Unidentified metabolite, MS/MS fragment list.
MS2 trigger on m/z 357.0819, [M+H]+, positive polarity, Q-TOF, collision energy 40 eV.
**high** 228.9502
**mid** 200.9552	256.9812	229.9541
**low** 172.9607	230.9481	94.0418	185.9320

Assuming [M+H]+, subtracting the adduct gives 357.0819 - 1.0073 = 356.0746 Da for the neutral.
The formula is C15H21BrN2O3 (+3.0 ppm, RDBE 6).
What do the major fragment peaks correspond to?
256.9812 C10H10BrO3+, loss of C5H12N2
228.9502 C8H6BrO3+, loss of C7H16N2
200.9552 C7H6BrO2+, loss of C8H16N2O
172.9607 C6H6BrO+, loss of C9H16N2O2
94.0418 C6H6O+, loss of C9H16BrN2O2
Matched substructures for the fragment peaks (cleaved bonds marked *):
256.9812 *C(=O)c1cc(Br)c(OCC)c(OC)c1
228.9502 *Oc1c(Br)cc(C(*)=O)cc1OC
200.9552 *Oc1c(Br)cc(*)cc1OC
The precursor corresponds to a C15H21BrN2O3 species with structure CCOc1c(Br)cc(C(=O)N2CCC(N)CC2)cc1OC.
